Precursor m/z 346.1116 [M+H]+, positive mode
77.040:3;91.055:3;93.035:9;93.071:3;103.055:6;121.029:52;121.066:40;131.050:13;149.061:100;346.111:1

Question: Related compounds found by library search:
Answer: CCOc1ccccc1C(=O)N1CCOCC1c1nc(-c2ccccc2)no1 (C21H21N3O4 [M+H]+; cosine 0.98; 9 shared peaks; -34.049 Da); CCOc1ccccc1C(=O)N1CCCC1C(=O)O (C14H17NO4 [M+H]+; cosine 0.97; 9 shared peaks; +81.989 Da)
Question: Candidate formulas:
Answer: C10H19Cl2F2N7 (-1.1 ppm), C18H19NO4S (+2.4 ppm), C10H15N7O7 (+3.0 ppm), C7H16F5N5O5 (-8.2 ppm), C21H13F2N3 (-9.9 ppm); 76 CHNOPSFCl formulas within 10 ppm
Question: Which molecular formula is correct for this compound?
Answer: C18H19NO4S
Question: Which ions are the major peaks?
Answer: 149.061 C9H9O2+, 131.050 C9H7O+, 121.066 C8H9O+, 121.029 C7H5O2+, 103.055 C8H7+, 93.071 C7H9+, 93.035 C6H5O+, 77.040 C6H5+
Question: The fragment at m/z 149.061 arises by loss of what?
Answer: C9H11NO2S
Question: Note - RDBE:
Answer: 10
Question: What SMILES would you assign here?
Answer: O(CC)c1ccccc1C(=O)N1CCS(=O)(=O)c2ccccc2C1
Question: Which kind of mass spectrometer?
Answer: Bruker timsTOF Pro 2
Question: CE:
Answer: stepped 20/40/60 eV
Question: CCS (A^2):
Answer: 173.8
